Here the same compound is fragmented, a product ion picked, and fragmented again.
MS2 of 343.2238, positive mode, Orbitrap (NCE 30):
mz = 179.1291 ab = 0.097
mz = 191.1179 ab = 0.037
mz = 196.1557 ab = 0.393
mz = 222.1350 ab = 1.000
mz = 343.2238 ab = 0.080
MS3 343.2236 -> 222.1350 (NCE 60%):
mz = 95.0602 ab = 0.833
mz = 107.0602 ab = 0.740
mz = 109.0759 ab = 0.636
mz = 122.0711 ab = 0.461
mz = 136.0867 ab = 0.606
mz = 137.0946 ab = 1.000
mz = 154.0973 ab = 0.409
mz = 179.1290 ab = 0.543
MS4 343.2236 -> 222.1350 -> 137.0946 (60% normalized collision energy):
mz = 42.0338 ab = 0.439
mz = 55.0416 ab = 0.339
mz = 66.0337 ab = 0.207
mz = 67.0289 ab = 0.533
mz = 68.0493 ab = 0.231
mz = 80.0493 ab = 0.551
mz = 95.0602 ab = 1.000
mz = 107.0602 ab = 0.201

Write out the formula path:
C18H27N6O+ -(C8H11N)-> C10H16N5O+ -(C3H5N2O)-> C7H11N3+
ADDUCT: [M+H]+
FORMULA: C18H26N6O
SMILES: Cc1cc(N(C)C)nc(NCCNC(=O)Nc2ccc(C)c(C)c2)n1
